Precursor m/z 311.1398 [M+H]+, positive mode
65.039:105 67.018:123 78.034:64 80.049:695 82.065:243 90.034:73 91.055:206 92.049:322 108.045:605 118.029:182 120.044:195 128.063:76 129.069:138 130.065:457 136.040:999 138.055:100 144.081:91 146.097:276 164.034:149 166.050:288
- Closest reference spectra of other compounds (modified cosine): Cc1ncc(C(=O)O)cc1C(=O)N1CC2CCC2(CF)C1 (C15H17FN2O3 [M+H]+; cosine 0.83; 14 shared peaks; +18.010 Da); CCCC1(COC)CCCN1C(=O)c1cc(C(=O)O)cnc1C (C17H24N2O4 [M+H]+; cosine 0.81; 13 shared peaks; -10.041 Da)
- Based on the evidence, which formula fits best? C18H18N2O3
- The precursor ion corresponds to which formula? C18H19N2O3+
- Determine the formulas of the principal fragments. 166.050 C8H8NO3+, 146.097 C10H12N+, 136.040 C7H6NO2+, 130.065 C9H8N+, 108.045 C6H6NO+, 92.049 C6H6N+, 82.065 C5H8N+, 80.049 C5H6N+
- Diagnostic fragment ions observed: 91.055 = benzyl/tropylium
- Functional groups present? carboxylic acid; amide; benzene ring; pyridine
- Compound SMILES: Cc1ncc(C(=O)O)cc1C(=O)N1Cc2ccccc2C(C)C1
- MS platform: Bruker timsTOF Pro 2
- Collision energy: 60 eV
- CCS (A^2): 177.6
